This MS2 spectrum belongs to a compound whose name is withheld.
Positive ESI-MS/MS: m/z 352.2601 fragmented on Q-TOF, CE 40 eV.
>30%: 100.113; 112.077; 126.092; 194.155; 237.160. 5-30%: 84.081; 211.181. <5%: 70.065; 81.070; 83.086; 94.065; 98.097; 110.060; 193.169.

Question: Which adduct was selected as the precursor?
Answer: [M+H]+
Question: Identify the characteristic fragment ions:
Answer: 84.081 = tetrahydropyridinium (piperidine type)
Question: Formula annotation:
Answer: C19H33N3O3
Question: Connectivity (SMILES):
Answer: O=C(NC1CCC(O)CC1)N1CCC(C(=O)N2CCCCCC2)CC1
